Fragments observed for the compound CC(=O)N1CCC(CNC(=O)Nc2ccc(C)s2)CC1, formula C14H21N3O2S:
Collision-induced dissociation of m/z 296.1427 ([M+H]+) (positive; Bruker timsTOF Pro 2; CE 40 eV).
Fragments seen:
114.0381 = 100%; 141.1030 = 65%; 98.0973 = 54%; 81.0576 = 53%; 80.0498 = 23%; 140.0172 = 22%; 183.1133 = 10%; 97.0112 = 4%; 140.1084 = 3%; 99.0139 = 3%; 112.0226 = 3%
Ion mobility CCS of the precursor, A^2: 168.2
